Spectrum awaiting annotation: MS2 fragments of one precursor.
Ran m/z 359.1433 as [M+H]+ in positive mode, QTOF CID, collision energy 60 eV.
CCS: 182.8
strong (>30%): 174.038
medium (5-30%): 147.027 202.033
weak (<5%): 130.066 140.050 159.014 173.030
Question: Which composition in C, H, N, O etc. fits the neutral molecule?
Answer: C19H22N2O3S
Question: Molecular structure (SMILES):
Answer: Cc1csc(-c2cccc(C(=O)N3CCCC(CCC(=O)O)C3)c2)n1
